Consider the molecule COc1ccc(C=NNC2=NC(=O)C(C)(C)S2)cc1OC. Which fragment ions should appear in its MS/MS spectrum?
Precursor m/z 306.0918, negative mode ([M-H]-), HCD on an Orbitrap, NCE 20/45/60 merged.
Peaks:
>30%: m/z 306.0916
5-30%: m/z 133.0166 148.0404 204.0775 291.0686
<5%: m/z 57.9753 276.0456
